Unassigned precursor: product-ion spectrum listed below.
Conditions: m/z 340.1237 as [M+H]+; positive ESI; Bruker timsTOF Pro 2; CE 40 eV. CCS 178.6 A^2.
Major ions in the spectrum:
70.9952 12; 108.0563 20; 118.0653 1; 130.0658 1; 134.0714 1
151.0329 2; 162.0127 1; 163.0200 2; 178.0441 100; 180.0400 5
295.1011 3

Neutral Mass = 339.1154
Precursor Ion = C17H18N5OS+
Fragments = 295.1011 C16H15N4S+, 178.0441 C8H8N3S+
Neutral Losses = CH3NO (formamide (or NH3 + CO)) to 295.1011
Formula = C17H17N5OS
Rdbe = 12
Groups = amide, aniline nitrogen, benzene ring, pyrazole, thiazole
Smiles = N1(Cc2csc(-c3cnn(C)c3)n2)c2ccccc2CC1C(N)=O
